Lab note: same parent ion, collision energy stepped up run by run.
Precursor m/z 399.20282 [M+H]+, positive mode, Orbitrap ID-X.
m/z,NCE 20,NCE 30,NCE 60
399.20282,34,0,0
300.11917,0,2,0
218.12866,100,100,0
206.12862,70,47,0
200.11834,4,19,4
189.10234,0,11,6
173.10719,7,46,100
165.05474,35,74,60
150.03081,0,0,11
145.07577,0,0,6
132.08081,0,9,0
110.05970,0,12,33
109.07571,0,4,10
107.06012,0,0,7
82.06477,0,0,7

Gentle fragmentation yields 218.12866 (C12H16N3O+) as the main ion, while stronger fragmentation makes 173.10719 (C11H13N2+) the main ion.
1. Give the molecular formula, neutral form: C21H26N4O4
2. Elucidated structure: COc1cccc(OC)c1C(=O)NCc1cccnc1N1CCC(C(N)=O)CC1
